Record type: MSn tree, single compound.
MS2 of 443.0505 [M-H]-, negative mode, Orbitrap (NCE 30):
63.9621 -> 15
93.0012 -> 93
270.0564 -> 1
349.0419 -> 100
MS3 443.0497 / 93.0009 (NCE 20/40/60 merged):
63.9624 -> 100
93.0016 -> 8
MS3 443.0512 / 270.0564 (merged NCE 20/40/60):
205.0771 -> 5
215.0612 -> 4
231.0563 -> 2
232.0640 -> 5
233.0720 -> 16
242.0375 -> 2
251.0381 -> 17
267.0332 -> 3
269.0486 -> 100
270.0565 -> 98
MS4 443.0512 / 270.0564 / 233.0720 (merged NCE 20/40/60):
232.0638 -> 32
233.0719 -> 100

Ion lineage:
C18H20ClN2O5S2-, minus C16H15ClN2O3S gives C2H5O2S-
{"formula": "C18H21ClN2O5S2", "smiles": "CCS(=O)(=O)N1CCCc2cc(NS(=O)(=O)c3cc(Cl)ccc3OC)ccc21"}
